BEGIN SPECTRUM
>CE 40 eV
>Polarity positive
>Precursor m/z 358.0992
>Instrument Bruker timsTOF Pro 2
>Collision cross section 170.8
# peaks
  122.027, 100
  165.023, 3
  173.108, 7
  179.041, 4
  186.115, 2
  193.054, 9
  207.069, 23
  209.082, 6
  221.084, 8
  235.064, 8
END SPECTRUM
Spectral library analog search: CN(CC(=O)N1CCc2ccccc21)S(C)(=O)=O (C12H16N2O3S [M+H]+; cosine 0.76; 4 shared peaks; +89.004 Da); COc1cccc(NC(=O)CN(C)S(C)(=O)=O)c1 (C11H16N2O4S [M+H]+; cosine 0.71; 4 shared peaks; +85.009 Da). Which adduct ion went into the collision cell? [M+H]+. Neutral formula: C15H20ClN3O3S. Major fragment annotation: 207.069 C11H12ClN2+; 193.054 C10H10ClN2+; 122.027 C3H8NO2S+. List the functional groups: amide, aniline nitrogen, sulfonamide, benzene ring, aryl chloride. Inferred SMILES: C1CC1N1CCN(C(=O)CN(C)S(C)(=O)=O)c2ccc(Cl)cc21.
